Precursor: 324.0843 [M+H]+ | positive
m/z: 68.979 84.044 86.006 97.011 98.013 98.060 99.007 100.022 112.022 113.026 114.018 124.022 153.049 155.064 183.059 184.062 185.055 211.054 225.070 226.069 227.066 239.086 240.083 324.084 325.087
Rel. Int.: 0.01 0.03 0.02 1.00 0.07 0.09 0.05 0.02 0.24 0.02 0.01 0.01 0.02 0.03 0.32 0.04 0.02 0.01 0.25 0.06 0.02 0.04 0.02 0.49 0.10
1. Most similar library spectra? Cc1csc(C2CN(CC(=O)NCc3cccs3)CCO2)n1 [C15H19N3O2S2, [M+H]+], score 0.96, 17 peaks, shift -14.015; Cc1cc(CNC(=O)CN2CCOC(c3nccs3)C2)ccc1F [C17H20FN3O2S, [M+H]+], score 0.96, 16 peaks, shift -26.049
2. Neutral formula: C14H17N3O2S2
3. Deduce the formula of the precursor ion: C14H18N3O2S2+
4. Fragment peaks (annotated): 225.070 C10H13N2O2S+, 183.059 C8H11N2OS+, 97.011 C5H5S+
5. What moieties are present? amide; tertiary amine; morpholine; thiophene; thiazole
6. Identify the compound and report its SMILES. O=C(CN1CCOC(c2nccs2)C1)NCc1cccs1
7. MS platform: Bruker timsTOF Pro 2
8. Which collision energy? 20/40/60 eV combined
9. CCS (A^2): 173.2
